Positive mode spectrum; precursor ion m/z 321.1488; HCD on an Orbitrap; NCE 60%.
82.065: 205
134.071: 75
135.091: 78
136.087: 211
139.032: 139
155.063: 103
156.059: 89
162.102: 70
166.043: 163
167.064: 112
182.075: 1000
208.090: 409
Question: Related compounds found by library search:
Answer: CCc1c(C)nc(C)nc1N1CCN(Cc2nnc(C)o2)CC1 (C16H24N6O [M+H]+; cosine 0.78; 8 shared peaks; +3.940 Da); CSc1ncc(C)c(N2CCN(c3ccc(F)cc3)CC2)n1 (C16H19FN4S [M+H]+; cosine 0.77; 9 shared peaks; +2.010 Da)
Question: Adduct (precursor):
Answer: [M+H]+
Question: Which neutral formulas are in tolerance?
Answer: C21H20O3 (+0.9 ppm), C14H20N6OS (-1.3 ppm), C18H21FO4 (-2.7 ppm); 21 CHNOPSFCl formulas within 5 ppm
Question: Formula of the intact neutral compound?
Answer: C14H20N6OS
Question: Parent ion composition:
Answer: C14H21N6OS+
Question: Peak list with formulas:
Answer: 208.090 C10H14N3S+; 182.075 C8H12N3S+; 167.064 C8H11N2S+; 166.043 C7H8N3S+; 156.059 C6H10N3S+; 139.032 C6H7N2S+; 136.087 C7H10N3+; 82.065 C5H8N+
Question: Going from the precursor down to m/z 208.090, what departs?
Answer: C4H7N3O
Question: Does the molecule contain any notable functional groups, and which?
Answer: tertiary amine, thioether, piperazine, pyrimidine
Question: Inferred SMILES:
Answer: CSc1ncc(C)c(N2CCN(Cc3noc(C)n3)CC2)n1
Question: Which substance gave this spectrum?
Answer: 5-methyl-4-{4-[(5-methyl-1,2,4-oxadiazol-3-yl)methyl]piperazin-1-yl}-2-(methylsulfanyl)pyrimidine
